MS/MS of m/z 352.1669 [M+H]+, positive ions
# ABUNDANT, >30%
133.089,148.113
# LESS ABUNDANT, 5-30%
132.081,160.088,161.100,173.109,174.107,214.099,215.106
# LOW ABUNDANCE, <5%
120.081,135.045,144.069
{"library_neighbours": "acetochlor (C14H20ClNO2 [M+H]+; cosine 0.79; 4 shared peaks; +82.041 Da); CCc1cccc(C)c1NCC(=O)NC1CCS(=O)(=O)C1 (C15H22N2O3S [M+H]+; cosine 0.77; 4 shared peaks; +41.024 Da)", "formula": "C20H21N3O3", "smiles": "CCc1cccc(C)c1NCc1noc(C2COc3ccccc3O2)n1", "instrument": "Bruker timsTOF Pro 2", "collision_energy": "40 eV", "ccs": "182.0"}
